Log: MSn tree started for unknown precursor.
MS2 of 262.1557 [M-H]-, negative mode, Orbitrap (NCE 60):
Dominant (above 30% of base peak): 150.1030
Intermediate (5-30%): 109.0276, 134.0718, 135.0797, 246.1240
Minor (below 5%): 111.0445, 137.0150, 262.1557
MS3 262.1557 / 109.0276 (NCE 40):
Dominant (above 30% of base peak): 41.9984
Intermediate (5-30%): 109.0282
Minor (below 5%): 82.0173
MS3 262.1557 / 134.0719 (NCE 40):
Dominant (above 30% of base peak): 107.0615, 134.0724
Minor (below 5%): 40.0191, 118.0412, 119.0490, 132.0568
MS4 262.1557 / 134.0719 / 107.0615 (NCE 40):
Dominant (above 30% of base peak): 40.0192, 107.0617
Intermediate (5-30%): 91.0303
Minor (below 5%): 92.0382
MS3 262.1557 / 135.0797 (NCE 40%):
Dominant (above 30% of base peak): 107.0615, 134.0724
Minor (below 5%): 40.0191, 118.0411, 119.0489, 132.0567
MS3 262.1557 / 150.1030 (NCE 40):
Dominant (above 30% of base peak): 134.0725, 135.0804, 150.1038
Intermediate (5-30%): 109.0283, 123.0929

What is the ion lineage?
C14H20N3O2-, minus C7H12O2 gives C7H8N3-, minus CHN gives C6H7N2-
C14H20N3O2-, minus C7H11O2 gives C7H9N3-
C14H20N3O2-, minus C6H8O2 gives C8H12N3-
What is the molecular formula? C14H21N3O2. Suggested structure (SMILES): CC(C)(C)c1ncc(NC(=O)C2CCOCC2)cn1.
